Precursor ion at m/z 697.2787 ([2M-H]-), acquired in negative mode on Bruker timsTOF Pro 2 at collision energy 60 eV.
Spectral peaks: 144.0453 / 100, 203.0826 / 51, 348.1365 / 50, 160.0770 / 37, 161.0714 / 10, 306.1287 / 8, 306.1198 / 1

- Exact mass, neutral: 349.1426
- Neutral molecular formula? C20H19N3O3
- Proposed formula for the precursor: C40H37N6O6-
- What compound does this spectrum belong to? N-[1-(3-acetamidophenyl)ethyl]-1-oxo-1,2-dihydroisoquinoline-3-carboxamide
- Annotated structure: C(=O)(NC(C)c1cccc(NC(C)=O)c1)c1cc2ccccc2c(=O)[nH]1
